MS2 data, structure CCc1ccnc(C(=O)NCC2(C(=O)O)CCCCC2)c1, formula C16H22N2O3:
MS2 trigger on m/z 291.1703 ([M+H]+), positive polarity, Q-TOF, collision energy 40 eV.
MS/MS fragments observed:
strong (>30%): 95.0858 [C7H11+] 106.0654 [C7H8N+] 134.0605 [C8H8NO+]
medium (5-30%): 67.0543 [C5H7+] 151.0873 [C8H11N2O+] 163.0874 [C9H11N2O+]
weak (<5%): 77.0385 [C6H5+] 79.0542 [C6H7+] 93.0702 [C7H9+] 133.0760 [C8H9N2+]
CCS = 173.1
